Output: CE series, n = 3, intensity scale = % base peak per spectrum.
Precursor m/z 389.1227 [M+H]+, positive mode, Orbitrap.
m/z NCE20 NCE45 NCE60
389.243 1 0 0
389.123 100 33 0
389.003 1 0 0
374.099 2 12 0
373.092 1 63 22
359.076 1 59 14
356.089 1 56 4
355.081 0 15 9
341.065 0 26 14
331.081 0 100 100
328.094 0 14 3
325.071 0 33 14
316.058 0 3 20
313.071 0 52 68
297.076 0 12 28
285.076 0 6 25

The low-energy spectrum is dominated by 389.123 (C20H21O8+), the high-energy spectrum by 331.081 (C17H15O7+).
- Which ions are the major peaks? 374.099 C19H18O8+, 373.092 C19H17O8+, 359.076 C18H15O8+, 356.089 C19H16O7+, 355.081 C19H15O7+, 341.065 C18H13O7+, 331.081 C17H15O7+, 328.094 C18H16O6+
- Chemical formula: C20H20O8
- Natural-product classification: Shikimates and Phenylpropanoids; Flavonoids
- Assigned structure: COc1ccc(-c2oc3cc(OC)c(OC)c(O)c3c(=O)c2OC)cc1OC
- What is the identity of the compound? Artemetin
